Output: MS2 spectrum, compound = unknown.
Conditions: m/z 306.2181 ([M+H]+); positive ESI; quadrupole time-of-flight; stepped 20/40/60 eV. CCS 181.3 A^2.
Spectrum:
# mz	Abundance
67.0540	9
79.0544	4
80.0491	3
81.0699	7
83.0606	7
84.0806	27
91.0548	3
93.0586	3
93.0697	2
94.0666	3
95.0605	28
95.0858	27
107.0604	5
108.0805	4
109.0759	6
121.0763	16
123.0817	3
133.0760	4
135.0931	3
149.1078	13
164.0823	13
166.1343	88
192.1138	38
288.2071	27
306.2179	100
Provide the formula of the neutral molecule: C17H27N3O2. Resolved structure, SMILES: Cn1nccc1C1CCN(C(=O)C(O)C2CCCCC2)CC1.
